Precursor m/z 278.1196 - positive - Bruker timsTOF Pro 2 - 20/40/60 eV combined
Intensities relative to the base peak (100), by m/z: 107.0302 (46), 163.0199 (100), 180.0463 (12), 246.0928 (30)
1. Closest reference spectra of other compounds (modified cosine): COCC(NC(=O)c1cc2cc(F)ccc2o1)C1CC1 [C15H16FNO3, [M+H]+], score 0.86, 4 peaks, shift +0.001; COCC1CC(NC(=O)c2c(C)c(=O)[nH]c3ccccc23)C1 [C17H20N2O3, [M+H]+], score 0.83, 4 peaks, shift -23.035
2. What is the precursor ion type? [M+H]+
3. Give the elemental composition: C15H16FNO3
4. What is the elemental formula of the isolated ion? C15H17FNO3+
5. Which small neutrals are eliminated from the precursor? CH4O (methanol) to 246.0928
6. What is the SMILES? COC1(CNC(=O)c2cc3cc(F)ccc3o2)CCC1
